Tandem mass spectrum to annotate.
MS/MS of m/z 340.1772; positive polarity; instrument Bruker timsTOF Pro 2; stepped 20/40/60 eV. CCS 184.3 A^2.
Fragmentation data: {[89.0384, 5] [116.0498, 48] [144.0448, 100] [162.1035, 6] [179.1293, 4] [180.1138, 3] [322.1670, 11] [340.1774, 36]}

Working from [M+H]+: M = 340.1772 - 1.0073 = 339.1699 Da.
Even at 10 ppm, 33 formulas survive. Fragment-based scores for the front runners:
C18H21N5O2 +1.2 ppm, 100%
C15H22FN5O3 -2.2 ppm, 100%
C16H26N3O3P -3.7 ppm, 100%
Candidate C18H21N5O2 preferred (+1.2 ppm, RDBE 11); candidates such as C15H22FN5O3 achieve the same coverage only with more heteroatom kinds.
So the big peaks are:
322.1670 C18H20N5O+, loss of water (H2O)
179.1293 C9H15N4+, loss of C9H7NO2
162.1035 C9H12N3+, loss of C9H10N2O2
144.0448 C9H6NO+, loss of C9H16N4O
116.0498 C8H6N+, loss of C10H16N4O2
Fragment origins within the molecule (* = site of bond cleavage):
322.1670 *C1CC(c2nncn2C)CC1CNC(=O)c1ccc2cc[nH]c2c1
179.1293 *NCC1CC(c2nncn2C)CC1*
162.1035 *CC1CC(c2nncn2C)CC1*
144.0448 *C(=O)c1ccc2cc[nH]c2c1
Everything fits N-{[(1R,2R,4S)-2-hydroxy-4-(4-methyl-4H-1,2,4-triazol-3-yl)cyclopentyl]methyl}-1H-indole-6-carboxamide, C18H21N5O2, SMILES Cn1cnnc1C1CC(O)C(CNC(=O)c2ccc3cc[nH]c3c2)C1.
